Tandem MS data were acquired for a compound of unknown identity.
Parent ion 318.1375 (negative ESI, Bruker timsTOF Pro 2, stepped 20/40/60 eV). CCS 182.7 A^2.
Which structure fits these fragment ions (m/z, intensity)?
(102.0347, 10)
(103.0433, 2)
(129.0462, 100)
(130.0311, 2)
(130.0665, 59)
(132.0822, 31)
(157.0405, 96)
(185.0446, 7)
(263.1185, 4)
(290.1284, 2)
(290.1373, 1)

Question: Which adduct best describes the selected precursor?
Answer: [M-H]-
Question: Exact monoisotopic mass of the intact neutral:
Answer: 319.1433
Question: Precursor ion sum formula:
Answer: C18H16N5O-
Question: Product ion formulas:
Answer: 132.0822 C9H10N-; 130.0665 C9H8N-; 102.0347 C7H4N-
Question: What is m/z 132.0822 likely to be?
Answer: C9H10N-
Question: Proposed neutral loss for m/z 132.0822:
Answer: C9H6N4O
Question: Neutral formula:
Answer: C18H17N5O
Question: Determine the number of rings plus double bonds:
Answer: 13
Question: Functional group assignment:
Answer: amide; benzene ring
Question: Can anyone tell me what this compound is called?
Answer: 1-(7-methyl-2,3-dihydro-1H-indol-1-yl)-2-[4-(1H-1,2,3,4-tetrazol-1-yl)phenyl]ethan-1-one
Question: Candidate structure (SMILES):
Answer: Cc1cccc2c1N(C(=O)Cc1ccc(-n3cnnn3)cc1)CC2
